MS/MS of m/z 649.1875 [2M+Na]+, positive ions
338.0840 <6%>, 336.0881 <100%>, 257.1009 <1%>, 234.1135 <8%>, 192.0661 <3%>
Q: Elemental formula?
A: C14H19NO5S
Q: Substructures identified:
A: carboxylic acid, amide, sulfone, benzene ring
Q: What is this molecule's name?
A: 4-[(2-methanesulfonylethyl)(propan-2-yl)carbamoyl]benzoic acid
Q: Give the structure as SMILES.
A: OC(=O)c1ccc(C(=O)N(CCS(C)(=O)=O)C(C)C)cc1
Q: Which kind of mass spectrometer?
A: Bruker timsTOF Pro 2
Q: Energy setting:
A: 20/40/60 eV combined
Q: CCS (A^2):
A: 248.3
